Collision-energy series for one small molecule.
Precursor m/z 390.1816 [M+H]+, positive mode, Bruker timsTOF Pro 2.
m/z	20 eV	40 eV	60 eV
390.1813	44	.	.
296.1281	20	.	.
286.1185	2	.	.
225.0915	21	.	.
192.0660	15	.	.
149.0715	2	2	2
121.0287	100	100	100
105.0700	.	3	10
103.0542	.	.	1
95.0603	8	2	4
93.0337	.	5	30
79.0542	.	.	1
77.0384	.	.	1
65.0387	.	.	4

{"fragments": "296.1281 C18H18NO3+, 225.0915 C15H13O2+, 192.0660 C10H10NO3+, 121.0287 C7H5O2+, 93.0337 C6H5O+", "formula": "C23H23N3O3", "smiles": "CC(Oc1ccc(C(=O)NCCC(=O)Nc2cccnc2)cc1)c1ccccc1", "name": "3-{[4-(1-phenylethoxy)phenyl]formamido}-N-(pyridin-3-yl)propanamide"}
